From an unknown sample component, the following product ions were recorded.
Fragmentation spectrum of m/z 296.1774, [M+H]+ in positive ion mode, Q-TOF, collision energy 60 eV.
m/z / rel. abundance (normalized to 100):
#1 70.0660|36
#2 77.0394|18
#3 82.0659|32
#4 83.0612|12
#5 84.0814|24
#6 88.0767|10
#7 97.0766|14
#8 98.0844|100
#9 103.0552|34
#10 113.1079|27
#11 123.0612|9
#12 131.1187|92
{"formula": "C15H22FN3O2", "smiles": "CN1CCN(C(=O)NCCc2ccc(F)cc2)CC1CO"}
